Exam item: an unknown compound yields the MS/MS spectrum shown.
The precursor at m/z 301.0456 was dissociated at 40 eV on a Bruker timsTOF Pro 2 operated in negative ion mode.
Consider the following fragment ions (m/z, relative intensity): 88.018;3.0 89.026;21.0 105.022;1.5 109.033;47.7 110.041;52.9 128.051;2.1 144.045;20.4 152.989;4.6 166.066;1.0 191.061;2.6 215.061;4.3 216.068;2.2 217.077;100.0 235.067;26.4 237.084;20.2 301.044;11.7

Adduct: [M-H]-
Formula: C15H11FN2O2S
Groups: aniline nitrogen; sulfonamide; benzene ring; pyridine; aryl fluoride
Smiles: c1(S(=O)(=O)Nc2ccccc2F)cccc2ncccc12
Name: N-(2-fluorophenyl)quinoline-5-sulfonamide
